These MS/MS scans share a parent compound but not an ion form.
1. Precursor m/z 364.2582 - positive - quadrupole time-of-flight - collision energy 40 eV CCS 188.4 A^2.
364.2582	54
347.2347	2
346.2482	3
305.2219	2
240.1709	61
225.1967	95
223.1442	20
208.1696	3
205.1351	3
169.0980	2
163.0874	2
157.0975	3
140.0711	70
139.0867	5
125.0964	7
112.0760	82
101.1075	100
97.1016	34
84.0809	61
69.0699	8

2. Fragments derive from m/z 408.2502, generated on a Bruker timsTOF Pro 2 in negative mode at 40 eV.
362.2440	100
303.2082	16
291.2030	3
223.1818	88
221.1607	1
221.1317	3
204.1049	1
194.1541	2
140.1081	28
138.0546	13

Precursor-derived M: 363.2509 from 364.2582 as [M+H]+, 363.2520 from 408.2502 as [M+HCOO]-.
1. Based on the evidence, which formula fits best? C20H33N3O3
2. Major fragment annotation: from the [M+HCOO]- precursor, 362.2440 C20H32N3O3-, 303.2082 C18H27N2O2-, 223.1818 C13H23N2O-, 140.1081 C8H14NO-, 138.0546 C7H8NO2-
3. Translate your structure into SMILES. CC1CN(C(=O)C2CCNC(=O)CC2)CC1NC(=O)CC1CCCCC1
